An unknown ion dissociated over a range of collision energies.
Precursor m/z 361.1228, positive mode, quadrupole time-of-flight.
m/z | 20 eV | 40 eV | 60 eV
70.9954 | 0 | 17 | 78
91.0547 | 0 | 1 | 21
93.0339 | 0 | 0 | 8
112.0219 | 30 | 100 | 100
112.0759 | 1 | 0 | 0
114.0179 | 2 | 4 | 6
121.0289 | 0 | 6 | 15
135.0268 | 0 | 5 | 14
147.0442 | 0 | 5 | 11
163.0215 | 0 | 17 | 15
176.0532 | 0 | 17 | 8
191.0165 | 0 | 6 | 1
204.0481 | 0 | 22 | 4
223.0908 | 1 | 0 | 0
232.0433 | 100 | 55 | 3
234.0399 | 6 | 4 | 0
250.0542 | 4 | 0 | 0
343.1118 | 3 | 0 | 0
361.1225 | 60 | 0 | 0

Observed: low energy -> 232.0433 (C12H10NO2S+) base peak; high energy -> 112.0219 (C5H6NS+) base peak.
1. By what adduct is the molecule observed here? [M+H]+
2. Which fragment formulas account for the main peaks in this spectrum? 232.0433 C12H10NO2S+, 204.0481 C11H10NOS+, 176.0532 C10H10NS+, 147.0442 C9H7O2+, 121.0289 C7H5O2+, 112.0219 C5H6NS+, 91.0547 C7H7+
3. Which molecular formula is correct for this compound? C18H20N2O4S
4. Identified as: 1-{3-[(2-methyl-1,3-thiazol-4-yl)methoxy]benzoyl}piperidine-3-carboxylic acid
5. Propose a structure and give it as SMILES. Cc1nc(COc2cccc(C(=O)N3CCCC(C(=O)O)C3)c2)cs1
